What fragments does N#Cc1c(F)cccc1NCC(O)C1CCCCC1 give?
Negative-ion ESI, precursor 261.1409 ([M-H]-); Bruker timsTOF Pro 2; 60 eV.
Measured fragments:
(120.025, 100)
(135.036, 45)
(100.020, 36)
(113.014, 35)
(115.030, 33)
(114.021, 29)
(87.011, 15)
(95.030, 8)
Collision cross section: 164.4
